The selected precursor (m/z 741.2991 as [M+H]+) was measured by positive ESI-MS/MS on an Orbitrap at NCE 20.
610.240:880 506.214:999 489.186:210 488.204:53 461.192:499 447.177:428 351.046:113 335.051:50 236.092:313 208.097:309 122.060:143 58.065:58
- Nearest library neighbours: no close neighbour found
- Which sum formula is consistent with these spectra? C37H48N4O8S2
- What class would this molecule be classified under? Amino acids, peptides, and analogues
- Molecular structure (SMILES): CCCCC1(CCCC)CN(c2ccccc2)c2cc(SC)c(OCC(=O)NC(C(=O)NC(CC)C(=O)O)c3ccc(O)cc3)cc2S(=O)(=O)N1
- Proper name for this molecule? Odevixibat
